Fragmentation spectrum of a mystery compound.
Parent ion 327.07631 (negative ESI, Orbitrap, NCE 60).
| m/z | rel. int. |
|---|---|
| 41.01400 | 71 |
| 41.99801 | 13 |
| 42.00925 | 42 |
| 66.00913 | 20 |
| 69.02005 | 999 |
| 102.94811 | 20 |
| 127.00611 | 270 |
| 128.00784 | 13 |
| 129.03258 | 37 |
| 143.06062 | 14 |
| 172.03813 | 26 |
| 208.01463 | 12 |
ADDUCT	[M-H]-
FORMULA	C15H13ClN6O
SMILES	O=C(Nc1ccc(Cl)cn1)C(Cc1ccccc1)n1cnnn1
